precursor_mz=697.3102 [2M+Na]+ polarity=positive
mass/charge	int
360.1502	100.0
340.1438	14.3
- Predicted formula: C17H21F2N3O2
- Instrument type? Bruker timsTOF Pro 2
- Energy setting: 40 eV
- CCS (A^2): 246.3
